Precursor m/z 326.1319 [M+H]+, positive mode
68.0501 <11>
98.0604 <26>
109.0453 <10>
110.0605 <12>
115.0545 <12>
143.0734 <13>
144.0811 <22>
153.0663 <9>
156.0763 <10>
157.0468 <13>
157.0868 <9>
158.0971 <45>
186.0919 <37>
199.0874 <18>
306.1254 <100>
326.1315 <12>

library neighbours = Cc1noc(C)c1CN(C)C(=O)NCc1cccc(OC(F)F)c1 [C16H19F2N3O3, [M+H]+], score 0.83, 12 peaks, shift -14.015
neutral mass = 325.1238
formula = C15H17F2N3O3
rdbe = 8
smiles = n1oc(C)c(CNC(=O)NCc2cccc(OC(F)F)c2)c1C
instrument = Bruker timsTOF Pro 2
collision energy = 20/40/60 eV combined
ccs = 164.8
